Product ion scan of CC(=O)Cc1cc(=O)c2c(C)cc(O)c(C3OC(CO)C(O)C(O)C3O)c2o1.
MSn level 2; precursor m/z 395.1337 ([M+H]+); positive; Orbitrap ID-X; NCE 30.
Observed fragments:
strong: [275.092 [C15H15O5+]; 299.092 [C17H15O5+]; 245.081 [C14H13O4+]; 359.113 [C19H19O7+]]
medium: [329.103 [C18H17O6+]; 377.124 [C19H21O8+]; 341.103 [C19H17O6+]; 233.081 [C13H13O4+]; 257.081 [C15H13O4+]; 395.134 [C19H23O9+]; 317.103 [C17H17O6+]; 305.103 [C16H17O6+]; 313.108 [C18H17O5+]; 271.097 [C16H15O4+]; 287.092 [C16H15O5+]]
weak: [203.071 [C12H11O3+]; 273.077 [C15H13O5+]; 285.113; 339.143; 215.071 [C13H11O3+]]
